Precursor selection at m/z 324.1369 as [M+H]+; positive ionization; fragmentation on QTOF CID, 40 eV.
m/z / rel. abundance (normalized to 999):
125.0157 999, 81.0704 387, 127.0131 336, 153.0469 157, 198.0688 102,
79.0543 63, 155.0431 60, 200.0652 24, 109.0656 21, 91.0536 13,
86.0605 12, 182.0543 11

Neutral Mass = 323.1288
Precursor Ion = C17H23ClNO3+
Fragments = 198.0688 C10H13ClNO+; 153.0469 C9H10Cl+; 125.0157 C7H6Cl+; 81.0704 C6H9+; 79.0543 C6H7+
Diagnostic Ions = 125.0157 = chlorobenzyl
Formula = C17H22ClNO3
Rdbe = 7
Groups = carboxylic acid, amide, benzene ring, aryl chloride
Smiles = CC(Cc1ccccc1Cl)C(=O)NC1CCC(C(=O)O)CC1
Name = 4-[3-(2-chlorophenyl)-2-methylpropanamido]cyclohexane-1-carboxylic acid
